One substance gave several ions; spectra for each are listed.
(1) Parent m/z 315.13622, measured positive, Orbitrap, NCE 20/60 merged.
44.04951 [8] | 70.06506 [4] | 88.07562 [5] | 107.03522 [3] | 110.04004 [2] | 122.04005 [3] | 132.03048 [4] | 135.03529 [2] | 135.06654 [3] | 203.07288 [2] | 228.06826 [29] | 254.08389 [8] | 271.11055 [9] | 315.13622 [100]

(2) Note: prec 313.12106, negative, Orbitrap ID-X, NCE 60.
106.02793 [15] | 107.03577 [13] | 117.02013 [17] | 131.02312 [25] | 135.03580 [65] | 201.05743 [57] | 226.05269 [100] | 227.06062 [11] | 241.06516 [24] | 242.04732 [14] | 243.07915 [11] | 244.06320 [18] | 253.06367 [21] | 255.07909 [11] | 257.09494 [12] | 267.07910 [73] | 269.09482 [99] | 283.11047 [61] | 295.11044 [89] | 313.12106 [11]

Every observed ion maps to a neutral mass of 314.1289 from 315.13622 as [M+H]+; 314.1283 from 313.12106 as [M-H]-.
{"formula": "C15H15FN6O", "fragments": "from the [M+H]+ precursor, 271.11055 C13H12FN6+, 254.08389 C13H9FN5+, 228.06826 C11H7FN5+, 88.07562 C4H10NO+, 44.04951 C2H6N+", "smiles": "Fc1ccc(Nc2nc(N3CCOCC3)c3[nH]cnc3n2)cc1"}
